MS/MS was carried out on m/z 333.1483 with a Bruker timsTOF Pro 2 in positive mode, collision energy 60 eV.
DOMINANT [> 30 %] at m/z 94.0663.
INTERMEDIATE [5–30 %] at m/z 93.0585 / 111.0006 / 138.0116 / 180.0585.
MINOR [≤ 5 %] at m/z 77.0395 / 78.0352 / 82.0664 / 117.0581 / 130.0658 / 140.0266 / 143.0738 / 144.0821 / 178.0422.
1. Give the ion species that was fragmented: [M+H]+
2. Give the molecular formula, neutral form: C17H21ClN4O
3. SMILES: Clc1ccc(N2CCC(NC(=O)NCc3cccn3C)C2)cc1
4. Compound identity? 1-[1-(4-chlorophenyl)pyrrolidin-3-yl]-3-[(1-methyl-1H-pyrrol-2-yl)methyl]urea
